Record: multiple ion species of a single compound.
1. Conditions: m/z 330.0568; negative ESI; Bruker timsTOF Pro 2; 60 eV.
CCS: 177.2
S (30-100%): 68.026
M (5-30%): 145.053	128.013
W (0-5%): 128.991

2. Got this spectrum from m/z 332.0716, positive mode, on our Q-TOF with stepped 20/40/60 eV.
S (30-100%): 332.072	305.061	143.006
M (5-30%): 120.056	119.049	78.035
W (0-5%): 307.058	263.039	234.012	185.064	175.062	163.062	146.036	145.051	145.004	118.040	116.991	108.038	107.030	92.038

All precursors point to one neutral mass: 331.0641 from 330.0568 as [M-H]-, 331.0643 from 332.0716 as [M+H]+.
Q: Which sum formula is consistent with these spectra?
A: C15H11ClFN5O
Q: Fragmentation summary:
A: from the [M+H]+ precursor, 143.006 C7H5ClF+; 107.030 C7H4F+
Q: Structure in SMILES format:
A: O=C(NCc1ccc(F)c(Cl)c1)c1ccnc(-n2cncn2)c1
